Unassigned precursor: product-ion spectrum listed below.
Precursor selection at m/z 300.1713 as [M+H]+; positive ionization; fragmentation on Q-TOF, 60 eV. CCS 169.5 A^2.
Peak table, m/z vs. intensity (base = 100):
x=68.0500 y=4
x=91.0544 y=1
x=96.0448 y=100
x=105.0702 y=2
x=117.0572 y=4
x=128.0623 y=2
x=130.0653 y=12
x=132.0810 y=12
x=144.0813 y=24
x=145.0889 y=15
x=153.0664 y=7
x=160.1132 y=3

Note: [M+H]+ assumed; M = 300.1713 - 1.0073 = 299.1640 Da.
The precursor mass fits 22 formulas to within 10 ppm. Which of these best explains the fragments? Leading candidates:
C14H22FN3O3 -1.7 ppm, 81%
C17H21N3O2 +2.2 ppm, 100%
C10H18FN9O +7.3 ppm, 96%
Formula C17H21N3O2 matches the most product ion signal (+2.2 ppm, 9 rings plus double bonds).
Product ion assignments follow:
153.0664 C7H9N2O2+, loss of C10H13N
145.0889 C10H11N+, loss of C7H11N2O2
144.0813 C10H10N+, loss of C7H12N2O2
132.0810 C9H10N+, loss of C8H12N2O2
130.0653 C9H8N+, loss of C8H14N2O2
Bond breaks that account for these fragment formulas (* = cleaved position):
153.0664 *Cc1cn(C)c(=O)n(C)c1=O
145.0889 *N1c2ccccc2CC1(C)C
144.0813 *N1c2ccccc2CC1(C)C
Answer: C17H21N3O2, Cn1cc(CN2c3ccccc3CC2(C)C)c(=O)n(C)c1=O
